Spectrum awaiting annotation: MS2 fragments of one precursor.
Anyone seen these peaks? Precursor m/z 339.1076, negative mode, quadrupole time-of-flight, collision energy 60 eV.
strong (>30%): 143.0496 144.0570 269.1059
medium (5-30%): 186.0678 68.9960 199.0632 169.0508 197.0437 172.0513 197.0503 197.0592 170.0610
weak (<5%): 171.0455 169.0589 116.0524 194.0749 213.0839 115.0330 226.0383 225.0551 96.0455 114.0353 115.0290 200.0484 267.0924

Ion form [M-H]-; neutral M computed as 339.1076 + 1.0073 = 340.1149.
Accurate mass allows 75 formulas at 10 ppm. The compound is C15H15F3N4O2 (+0.5 ppm, 9 rings plus double bonds).
Peak-by-peak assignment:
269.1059 C14H13N4O2-, loss of CHF3
186.0678 C10H8N3O-, loss of C5H6F3NO
144.0570 C8H6N3-, loss of C7H8F3NO2
143.0496 C10H7O-, loss of C5H7F3N4O
68.9960 CF3-, loss of C14H14N4O2
Cleaved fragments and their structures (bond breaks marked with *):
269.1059 *C1(O)CCCN(C(=O)c2cccc(-c3ncn[nH]3)c2)C1
144.0570 *c1cccc(-c2ncn[nH]2)c1
68.9960 *C(F)(F)F
Answer: 1-[3-(1H-1,2,4-triazol-5-yl)benzoyl]-3-(trifluoromethyl)piperidin-3-ol; C15H15F3N4O2; O=C(c1cccc(-c2ncn[nH]2)c1)N1CCCC(O)(C(F)(F)F)C1
